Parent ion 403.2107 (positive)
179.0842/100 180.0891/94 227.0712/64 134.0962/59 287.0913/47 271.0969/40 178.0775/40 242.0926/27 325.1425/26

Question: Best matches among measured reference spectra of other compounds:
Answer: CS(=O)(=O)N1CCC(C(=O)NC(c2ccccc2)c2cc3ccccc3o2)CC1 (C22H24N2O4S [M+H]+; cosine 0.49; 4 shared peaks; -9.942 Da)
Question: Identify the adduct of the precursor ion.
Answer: [M+H]+
Question: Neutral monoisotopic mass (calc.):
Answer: 402.2042
Question: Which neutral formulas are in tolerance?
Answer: C23H30O6 (-2.0 ppm), C14H24F2N10O2 (-4.4 ppm), C18H34Cl2F2N2O (+4.5 ppm); 49 CHNOPSFCl formulas within 5 ppm
Question: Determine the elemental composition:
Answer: C23H30O6
Question: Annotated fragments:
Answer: 287.0913 C16H15O5+; 271.0969 C16H15O4+; 242.0926 C15H14O3+
Question: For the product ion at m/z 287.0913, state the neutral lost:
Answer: C7H16O
Question: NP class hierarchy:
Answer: Shikimates and Phenylpropanoids; Lignans
Question: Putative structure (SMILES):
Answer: COc1cc2c(c(O)c1OC)-c1c(cc(OC)c(OC)c1OC)CC(C)C(C)C2
Question: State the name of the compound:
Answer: Schisanhenol
Question: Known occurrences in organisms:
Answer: Schisandra chinensis, Schisandra sphenanthera, Schisandra rubriflora and 3 more
Question: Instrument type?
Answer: Orbitrap ID-X
Question: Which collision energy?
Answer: NCE 60
